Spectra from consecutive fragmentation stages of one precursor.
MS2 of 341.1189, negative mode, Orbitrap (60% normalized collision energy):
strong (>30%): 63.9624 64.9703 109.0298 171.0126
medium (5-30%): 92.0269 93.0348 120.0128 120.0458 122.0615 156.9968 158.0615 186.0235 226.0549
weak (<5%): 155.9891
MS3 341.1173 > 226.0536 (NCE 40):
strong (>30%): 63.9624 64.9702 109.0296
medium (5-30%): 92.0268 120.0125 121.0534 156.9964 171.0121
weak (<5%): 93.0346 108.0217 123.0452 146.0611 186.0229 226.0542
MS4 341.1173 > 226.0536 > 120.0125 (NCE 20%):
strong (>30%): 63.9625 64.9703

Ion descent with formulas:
C15H21N2O5S- -(C5H9NO2)-> C10H12NO3S- -(C7H6O)-> C3H6NO2S-
ADDUCT: [M-H]-
FORMULA: C15H22N2O5S
SMILES: COc1ccc(C(=O)O)c(S(=O)(=O)NCC2CC(N(C)C)C2)c1
